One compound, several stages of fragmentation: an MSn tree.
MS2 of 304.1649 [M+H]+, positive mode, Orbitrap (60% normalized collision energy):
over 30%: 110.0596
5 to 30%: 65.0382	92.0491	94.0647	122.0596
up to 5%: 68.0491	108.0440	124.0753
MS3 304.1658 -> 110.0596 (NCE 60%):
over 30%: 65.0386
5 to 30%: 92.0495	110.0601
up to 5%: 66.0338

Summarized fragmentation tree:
C16H22N3O3+ -(C10H14N2O2)-> C6H8NO+
Determine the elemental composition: C16H21N3O3. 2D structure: COc1ncccc1CN(C)C(=O)CCc1c(C)noc1C. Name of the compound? 3-(3,5-DIMETHYL-1,2-OXAZOL-4-YL)-N-[(2-METHOXYPYRIDIN-3-YL)METHYL]-N-METHYLPROPANAMIDE.
